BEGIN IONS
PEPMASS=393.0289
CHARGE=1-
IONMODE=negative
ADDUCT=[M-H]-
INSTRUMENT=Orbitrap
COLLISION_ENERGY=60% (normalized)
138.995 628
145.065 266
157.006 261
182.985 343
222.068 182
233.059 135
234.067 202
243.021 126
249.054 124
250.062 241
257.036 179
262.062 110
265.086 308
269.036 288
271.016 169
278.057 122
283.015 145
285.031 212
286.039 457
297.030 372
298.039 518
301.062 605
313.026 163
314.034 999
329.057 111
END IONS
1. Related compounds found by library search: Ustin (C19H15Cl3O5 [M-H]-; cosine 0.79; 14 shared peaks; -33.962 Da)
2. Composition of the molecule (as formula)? C19H16Cl2O5
3. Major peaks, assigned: 314.034 C17H11ClO4-; 313.026 C17H10ClO4-; 301.062 C17H14ClO3-; 298.039 C17H11ClO3-; 182.985 C8H4ClO3-; 157.006 C7H6ClO2-; 145.065 C10H9O-; 138.995 C7H4ClO-
4. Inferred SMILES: CC=C(C)c1c(Cl)c(O)c(C)c2c1Oc1cc(O)c(Cl)c(C)c1C(=O)O2
5. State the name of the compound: Ustin II
